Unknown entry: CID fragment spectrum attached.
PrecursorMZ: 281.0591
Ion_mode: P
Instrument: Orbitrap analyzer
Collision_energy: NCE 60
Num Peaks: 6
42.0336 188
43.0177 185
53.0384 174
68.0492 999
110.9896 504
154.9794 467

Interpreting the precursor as [M+H]+ gives M = 281.0591 - 1.0073, i.e. 280.0518 Da.
Mass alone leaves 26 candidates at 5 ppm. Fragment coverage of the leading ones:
C12H12N2O4S +0.2 ppm, 100%
C10H14F2N2OS2 +0.9 ppm, 100%
C7H13ClN6O2S +3.2 ppm, 100%
C9H13FN2O5S -3.9 ppm, 100%
Rather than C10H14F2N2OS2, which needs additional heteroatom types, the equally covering C12H12N2O4S is selected (+0.2 ppm, RDBE 8).
Annotated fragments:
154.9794 C6H3O3S+, loss of C6H10N2O
110.9896 C5H3OS+, loss of C7H10N2O3
68.0492 C4H6N+, loss of C8H7NO4S
43.0177 C2H3O+, loss of C10H10N2O3S
42.0336 C2H4N+, loss of C10H9NO4S
Substructures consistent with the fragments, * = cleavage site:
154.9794 *C(=O)c1ccc(C(=O)O)s1
The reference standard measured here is 5-{[(3,5-dimethyl-1,2-oxazol-4-yl)methyl]carbamoyl}thiophene-2-carboxylic acid, C12H12N2O4S, N(Cc1c(C)noc1C)C(=O)c1ccc(C(=O)O)s1.
